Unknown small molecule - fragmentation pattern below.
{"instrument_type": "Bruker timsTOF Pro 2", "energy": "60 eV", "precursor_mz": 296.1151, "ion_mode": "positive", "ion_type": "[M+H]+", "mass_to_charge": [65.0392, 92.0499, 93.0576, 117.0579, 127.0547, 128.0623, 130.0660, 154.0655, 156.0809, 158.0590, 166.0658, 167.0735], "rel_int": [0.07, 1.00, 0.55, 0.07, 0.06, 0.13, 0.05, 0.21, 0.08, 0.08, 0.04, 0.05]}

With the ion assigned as [M+H]+, the free molecule has mass 296.1151 - 1.0073 = 295.1078.
formula_candidates=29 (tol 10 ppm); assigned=C15H13N5O2; error=+3.0 ppm; rdbe=12
Main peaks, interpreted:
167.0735 C12H9N+, loss of C3H5N4O2
166.0658 C12H8N+, loss of C3H6N4O2
156.0809 C11H10N+, loss of C4H4N4O2
154.0655 C11H8N+, loss of C4H6N4O2
93.0576 C6H7N+, loss of C9H7N4O2
92.0499 C6H6N+, loss of C9H8N4O2
65.0392 C5H5+, loss of C10H9N5O2
Substructure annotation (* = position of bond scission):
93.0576 *Cc1cccnc1
92.0499 *Cc1cccnc1
This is 3-[(pyridin-3-yl)methoxy]-N-(4H-1,2,4-triazol-3-yl)benzamide (C15H13N5O2): O=C(Nc1nnc[nH]1)c1cccc(OCc2cccnc2)c1
